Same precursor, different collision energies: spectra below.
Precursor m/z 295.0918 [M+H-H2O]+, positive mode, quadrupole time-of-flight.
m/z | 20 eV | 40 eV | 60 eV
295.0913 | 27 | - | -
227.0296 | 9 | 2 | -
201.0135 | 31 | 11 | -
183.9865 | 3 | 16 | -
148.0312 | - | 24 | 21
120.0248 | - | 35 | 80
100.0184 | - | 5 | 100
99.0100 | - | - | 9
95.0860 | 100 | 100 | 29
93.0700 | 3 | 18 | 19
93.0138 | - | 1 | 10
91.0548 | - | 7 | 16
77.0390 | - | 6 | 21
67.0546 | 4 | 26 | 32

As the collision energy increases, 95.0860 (C7H11+) gives way to 100.0184 (C7H2N+) as the dominant ion.
So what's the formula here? C14H17FN2O3S. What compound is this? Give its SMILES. CC1(CO)CCCC1NS(=O)(=O)c1cccc(F)c1C#N. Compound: 2-cyano-3-fluoro-N-[2-(hydroxymethyl)-2-methylcyclopentyl]benzene-1-sulfonamide.
